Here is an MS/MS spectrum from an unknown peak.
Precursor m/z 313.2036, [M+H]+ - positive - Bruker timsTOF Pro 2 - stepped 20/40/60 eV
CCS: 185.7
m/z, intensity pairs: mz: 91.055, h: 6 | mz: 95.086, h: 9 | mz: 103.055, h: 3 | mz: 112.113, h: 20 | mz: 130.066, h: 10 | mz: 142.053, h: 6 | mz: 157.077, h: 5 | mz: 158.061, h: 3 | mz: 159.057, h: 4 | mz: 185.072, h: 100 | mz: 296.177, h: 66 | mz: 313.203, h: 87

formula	C18H24N4O
smiles	CC(N)C1CCCCN1C(=O)c1cnn(-c2ccccc2C)c1
name	1-{1-[1-(2-methylphenyl)-1H-pyrazole-4-carbonyl]piperidin-2-yl}ethan-1-amine
